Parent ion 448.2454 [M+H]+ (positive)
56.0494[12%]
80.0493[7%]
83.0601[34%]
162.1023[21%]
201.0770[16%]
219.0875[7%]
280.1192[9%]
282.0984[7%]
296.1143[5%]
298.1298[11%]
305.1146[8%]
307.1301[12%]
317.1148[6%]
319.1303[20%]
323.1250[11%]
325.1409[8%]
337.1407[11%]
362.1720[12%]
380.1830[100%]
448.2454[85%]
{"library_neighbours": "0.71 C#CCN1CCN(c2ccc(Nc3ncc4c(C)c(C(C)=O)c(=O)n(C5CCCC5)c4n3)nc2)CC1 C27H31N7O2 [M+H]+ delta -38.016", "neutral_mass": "447.2383", "formula": "C24H29N7O2", "fragments": "380.1830 C19H22N7O2+; 362.1720 C19H20N7O+; 319.1303 C17H15N6O+; 307.1301 C16H15N6O+; 201.0770 C10H9N4O+; 162.1023 C9H12N3+; 83.0601 C4H7N2+; 56.0494 C3H6N+", "class": "Piperazines", "smiles": "CC(=O)c1c(C)c2cnc(Nc3ccc(N4CCNCC4)cn3)nc2n(C2CCCC2)c1=O", "name": "Palbociclib", "instrument": "Orbitrap ID-X", "collision_energy": "stepped or merged NCE 20/45/60"}
